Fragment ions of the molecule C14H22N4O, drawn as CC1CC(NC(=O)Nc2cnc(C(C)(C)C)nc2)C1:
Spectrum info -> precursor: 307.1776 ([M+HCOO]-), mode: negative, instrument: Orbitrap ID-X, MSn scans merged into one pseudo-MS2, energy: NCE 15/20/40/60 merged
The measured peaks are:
# High, above 30% of base peak
150.1036	261.1718
# Mid, 5-30%
135.0803	134.0724	44.9978
# Low, below 5%
107.0616
